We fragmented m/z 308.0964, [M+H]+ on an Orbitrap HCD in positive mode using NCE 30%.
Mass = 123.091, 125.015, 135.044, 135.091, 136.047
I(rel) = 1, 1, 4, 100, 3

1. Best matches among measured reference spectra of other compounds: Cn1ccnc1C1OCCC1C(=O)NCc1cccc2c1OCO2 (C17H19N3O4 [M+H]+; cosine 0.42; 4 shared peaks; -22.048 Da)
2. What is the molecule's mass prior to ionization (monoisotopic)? 307.0888
3. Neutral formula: C15H15ClFN3O
4. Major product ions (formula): 135.091 C8H11N2+
5. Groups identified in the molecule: amide; benzene ring; pyrazole; aryl fluoride; aryl chloride
6. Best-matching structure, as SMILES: Cn1nc(CNC(=O)c2c(F)cccc2Cl)cc1C1CC1
